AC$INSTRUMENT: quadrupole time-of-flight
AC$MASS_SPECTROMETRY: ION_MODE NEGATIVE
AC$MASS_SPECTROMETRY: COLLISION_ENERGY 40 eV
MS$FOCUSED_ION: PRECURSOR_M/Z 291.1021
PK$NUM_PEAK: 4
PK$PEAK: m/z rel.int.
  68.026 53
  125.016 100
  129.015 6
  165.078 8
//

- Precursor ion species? [M-H]-
- Uncharged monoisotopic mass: 292.1091
- Possible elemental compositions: C14H17ClN4O (+1.0 ppm), C17H18F2S (-1.2 ppm), C8H18F2N2O7 (+4.0 ppm), C12H21O6P (+6.2 ppm); 39 CHNOPSFCl formulas within 10 ppm
- Write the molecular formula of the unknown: C14H17ClN4O
- Total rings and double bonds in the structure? 8
- Functional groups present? amide, benzene ring, aryl chloride
- Can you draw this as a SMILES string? c1ncn(C(C)C(=O)NC(C)Cc2ccc(Cl)cc2)n1
